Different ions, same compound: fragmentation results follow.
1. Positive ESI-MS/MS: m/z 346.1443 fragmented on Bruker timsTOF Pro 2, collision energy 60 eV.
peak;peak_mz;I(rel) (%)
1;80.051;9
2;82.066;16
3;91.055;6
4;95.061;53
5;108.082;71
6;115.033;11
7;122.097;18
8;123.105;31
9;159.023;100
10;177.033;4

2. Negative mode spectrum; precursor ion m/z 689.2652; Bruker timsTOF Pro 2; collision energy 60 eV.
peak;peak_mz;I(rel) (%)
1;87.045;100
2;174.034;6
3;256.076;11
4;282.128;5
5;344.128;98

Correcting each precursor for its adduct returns 345.1370 from 346.1443 as [M+H]+; 345.1362 from 689.2652 as [2M-H]-.
Determine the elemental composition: C14H23N3O5S. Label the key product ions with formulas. from the [2M-H]- precursor, 344.128 C14H22N3O5S-, 282.128 C13H20N3O2S-, 256.076 C10H14N3O3S-, 174.034 C5H8N3O2S-, 87.045 C4H7O2-. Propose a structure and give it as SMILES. CCn1cnc(S(=O)(=O)N2CCC(O)(C(C)(C)C(=O)O)CC2)c1. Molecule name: 2-{1-[(1-ethyl-1H-imidazol-4-yl)sulfonyl]-4-hydroxypiperidin-4-yl}-2-methylpropanoic acid.
